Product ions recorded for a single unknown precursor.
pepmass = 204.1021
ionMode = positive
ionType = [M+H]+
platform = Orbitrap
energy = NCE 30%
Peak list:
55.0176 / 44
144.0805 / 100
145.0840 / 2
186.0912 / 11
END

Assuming [M+H]+, subtracting the adduct gives 204.1021 - 1.0073 = 203.0948 Da for the neutral.
At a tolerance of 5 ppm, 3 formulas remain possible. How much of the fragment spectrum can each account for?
C12H13NO2 +1.0 ppm, 99%
C5H13N7S -2.4 ppm, 0%
C9H14FNO3 -4.7 ppm, 28%
m/z 144.0805: C10H10N+ (C12H13NO2); unassigned (C9H14FNO3).
The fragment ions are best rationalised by C12H13NO2 (delta +1.0 ppm, RDBE 7).
Taking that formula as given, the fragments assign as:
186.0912 C12H12NO+, loss of water (H2O)
144.0805 C10H10N+, loss of acetic acid (C2H4O2)
55.0176 C3H3O+, loss of C9H11NO
Q: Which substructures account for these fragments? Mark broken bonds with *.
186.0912 *C(=O)CCc1c[nH]c2cccc(C)c12
144.0805 *Cc1c[nH]c2cccc(C)c12
55.0176 *CCC(*)=O
We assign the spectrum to 3-(4-methyl-1H-indol-3-yl)propanoic acid, formula C12H13NO2, SMILES Cc1cccc2[nH]cc(CCC(=O)O)c12.
